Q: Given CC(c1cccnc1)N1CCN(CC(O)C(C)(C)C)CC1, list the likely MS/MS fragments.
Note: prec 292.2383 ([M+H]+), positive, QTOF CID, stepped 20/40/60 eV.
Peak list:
strong (>30%): 106.066 [C7H8N+] 292.239 [C17H30N3O+]
medium (5-30%): 78.035 [C5H4N+] 99.093 [C5H11N2+] 108.082 [C7H10N+] 185.166 [C10H21N2O+] 187.182 [C10H23N2O+]
weak (<5%): 77.040 [C6H5+]
